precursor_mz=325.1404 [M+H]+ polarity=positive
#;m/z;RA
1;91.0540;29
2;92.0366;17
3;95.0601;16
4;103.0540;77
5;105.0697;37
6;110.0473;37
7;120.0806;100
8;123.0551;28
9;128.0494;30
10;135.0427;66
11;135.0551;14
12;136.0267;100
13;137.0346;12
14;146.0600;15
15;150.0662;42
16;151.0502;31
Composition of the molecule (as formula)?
C16H16N6O2
Write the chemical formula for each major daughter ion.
136.0267 C6H4N2O2+, 120.0806 C8H10N+, 103.0540 C8H7+
2D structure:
COc1ncccc1NC(=O)C(Cc1ccccc1)n1cnnn1
Instrument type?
Orbitrap ID-X
Collision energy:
60% (normalized)
